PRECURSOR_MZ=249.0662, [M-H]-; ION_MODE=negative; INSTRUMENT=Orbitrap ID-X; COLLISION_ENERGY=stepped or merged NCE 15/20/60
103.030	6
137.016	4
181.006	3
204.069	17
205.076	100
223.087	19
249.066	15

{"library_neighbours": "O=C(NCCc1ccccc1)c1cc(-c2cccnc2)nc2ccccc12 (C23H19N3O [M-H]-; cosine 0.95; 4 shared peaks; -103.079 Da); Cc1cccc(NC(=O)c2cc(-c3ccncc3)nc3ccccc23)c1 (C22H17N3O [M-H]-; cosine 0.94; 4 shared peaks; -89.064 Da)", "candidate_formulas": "C7H14N4O4S (-0.4 ppm), C10H11ClN6 (+0.4 ppm), C15H10N2O2 (-3.0 ppm), C8H7FN8O (+3.2 ppm), C8H15F4O2P (-4.4 ppm); 10 CHNOPSFCl formulas within 5 ppm", "formula": "C15H10N2O2", "smiles": "O=C(O)c1cc(-c2cccnc2)nc2ccccc12"}
